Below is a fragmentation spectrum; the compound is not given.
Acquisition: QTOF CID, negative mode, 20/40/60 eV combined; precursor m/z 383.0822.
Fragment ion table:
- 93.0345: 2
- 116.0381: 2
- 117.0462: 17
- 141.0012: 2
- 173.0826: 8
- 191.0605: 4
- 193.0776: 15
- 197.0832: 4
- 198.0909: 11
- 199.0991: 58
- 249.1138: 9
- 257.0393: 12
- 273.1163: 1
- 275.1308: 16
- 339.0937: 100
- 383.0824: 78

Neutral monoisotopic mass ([M-H]-): 383.0822 + 1.0073 = 384.0895 Da
Entry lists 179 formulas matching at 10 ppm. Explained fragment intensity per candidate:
C18H16N4O4S +0.7 ppm, 100%
C12H22Cl2N6O2S -1.9 ppm, 100%
C15H17FN4O5S -2.3 ppm, 100%
Tie-break: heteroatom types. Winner C18H16N4O4S (+0.7 ppm, RDBE 13); runner-up C12H22Cl2N6O2S needs more element kinds.
Top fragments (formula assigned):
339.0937 C17H15N4O2S-, loss of carbon dioxide (CO2)
199.0991 C11H11N4-, loss of C7H4O4S
197.0832 C11H9N4-, loss of C7H6O4S
173.0826 C9H9N4-, loss of C9H6O4S
Substructure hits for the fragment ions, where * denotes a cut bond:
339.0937 *c1cccc(S(=O)(=O)Nc2cccc(-c3nnc4n3CCC4)c2)c1
199.0991 *Nc1cccc(-c2nnc3n2CCC3)c1
197.0832 *Nc1cccc(-c2nnc3n2CCC3)c1
The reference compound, O=C(O)c1cccc(S(=O)(=O)Nc2cccc(-c3nnc4n3CCC4)c2)c1, has the formula C18H16N4O4S.
